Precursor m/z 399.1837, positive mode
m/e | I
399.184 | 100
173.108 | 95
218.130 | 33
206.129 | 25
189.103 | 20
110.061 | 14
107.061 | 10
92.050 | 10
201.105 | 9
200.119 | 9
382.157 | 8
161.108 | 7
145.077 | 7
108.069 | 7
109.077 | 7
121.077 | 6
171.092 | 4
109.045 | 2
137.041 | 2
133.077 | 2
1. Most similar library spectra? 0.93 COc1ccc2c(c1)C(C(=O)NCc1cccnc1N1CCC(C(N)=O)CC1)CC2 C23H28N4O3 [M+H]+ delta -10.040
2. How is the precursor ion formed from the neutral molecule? [M+H]+
3. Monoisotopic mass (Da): 398.1754
4. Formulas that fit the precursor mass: C21H23FN4O3 (+2.5 ppm), C17H27F4N2O2P (+4.5 ppm), C17H34O6S2 (-8.2 ppm); 103 CHNOPSFCl formulas within 10 ppm
5. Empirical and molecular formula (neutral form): C21H23FN4O3
6. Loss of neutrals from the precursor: H3N (ammonia) to 382.157
7. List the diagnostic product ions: 109.045 = fluorobenzyl
8. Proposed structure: NC(=O)C1CCN(c2ncccc2CNC(=O)C2Cc3cc(F)ccc3O2)CC1
9. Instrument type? Bruker timsTOF Pro 2
10. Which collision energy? stepped 20/40/60 eV
